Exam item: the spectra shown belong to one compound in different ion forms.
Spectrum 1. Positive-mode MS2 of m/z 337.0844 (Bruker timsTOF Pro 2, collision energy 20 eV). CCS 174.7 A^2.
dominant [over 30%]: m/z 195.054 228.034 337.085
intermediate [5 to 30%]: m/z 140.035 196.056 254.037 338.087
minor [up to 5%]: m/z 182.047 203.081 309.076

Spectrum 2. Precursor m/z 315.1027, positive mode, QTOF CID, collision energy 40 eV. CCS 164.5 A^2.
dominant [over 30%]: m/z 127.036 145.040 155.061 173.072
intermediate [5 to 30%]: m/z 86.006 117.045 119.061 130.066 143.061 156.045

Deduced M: 314.0952 from 337.0844 as [M+Na]+; 314.0954 from 315.1027 as [M+H]+.
FORMULA	C14H14N6OS
FRAGMENTS	from the [M+Na]+ precursor, 228.034 C10H6N5S+, 195.054 C10H8N2NaO+, 140.035 C7H5N2Na+
SMILES	N#Cc1ccccc1NC(=O)CCSc1nnnn1C1CC1
NAME	N-(2-cyanophenyl)-3-[(1-cyclopropyl-1H-1,2,3,4-tetrazol-5-yl)sulfanyl]propanamide
